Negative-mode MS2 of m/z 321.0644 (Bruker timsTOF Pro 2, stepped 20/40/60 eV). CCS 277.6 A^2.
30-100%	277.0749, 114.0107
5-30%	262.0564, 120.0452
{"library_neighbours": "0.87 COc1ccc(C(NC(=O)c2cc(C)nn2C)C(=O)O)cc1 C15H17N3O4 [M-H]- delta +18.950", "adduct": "[M-H]-", "candidate_formulas": "C15H15ClN2O4 (-1.1 ppm), C6H14ClF3N8S (+4.3 ppm), C13H20ClFN2S2 (-7.4 ppm), C12H12FN6O2P (-8.3 ppm); 84 CHNOPSFCl formulas within 10 ppm", "formula": "C15H15ClN2O4", "precursor_ion": "C15H14ClN2O4-", "fragments": "277.0749 C14H14ClN2O2-, 120.0452 C7H6NO-, 114.0107 C5H5ClN-", "smiles": "COc1ccc(C(NC(=O)c2cc(Cl)cn2C)C(=O)O)cc1"}
